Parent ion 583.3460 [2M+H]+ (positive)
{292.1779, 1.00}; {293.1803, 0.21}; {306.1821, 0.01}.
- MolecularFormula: C14H21N5O2
- Give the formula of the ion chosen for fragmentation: C28H43N10O4+
- Fragmentation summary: 292.1779 C14H22N5O2+
- Instrument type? Bruker timsTOF Pro 2
- Collision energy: 20 eV
- Collision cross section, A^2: 227.8
